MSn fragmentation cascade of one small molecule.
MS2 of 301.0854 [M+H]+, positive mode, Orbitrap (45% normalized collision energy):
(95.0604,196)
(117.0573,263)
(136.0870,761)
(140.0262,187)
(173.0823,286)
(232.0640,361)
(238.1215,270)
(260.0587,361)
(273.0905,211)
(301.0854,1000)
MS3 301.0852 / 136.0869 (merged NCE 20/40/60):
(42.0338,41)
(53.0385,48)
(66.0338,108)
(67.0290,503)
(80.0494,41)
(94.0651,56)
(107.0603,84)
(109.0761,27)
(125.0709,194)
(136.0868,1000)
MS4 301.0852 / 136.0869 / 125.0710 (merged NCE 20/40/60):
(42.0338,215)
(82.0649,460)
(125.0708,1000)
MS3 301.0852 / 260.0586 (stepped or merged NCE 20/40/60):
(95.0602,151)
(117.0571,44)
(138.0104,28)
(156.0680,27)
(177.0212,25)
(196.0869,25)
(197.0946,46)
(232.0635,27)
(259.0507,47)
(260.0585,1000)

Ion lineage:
C15H14ClN4O+, minus C2H3N gives C13H11ClN3O+
1. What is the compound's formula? C15H13ClN4O
2. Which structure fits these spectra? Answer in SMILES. Clc1ccc(Oc2nccnc2-n2nc(C)cc2C)cc1
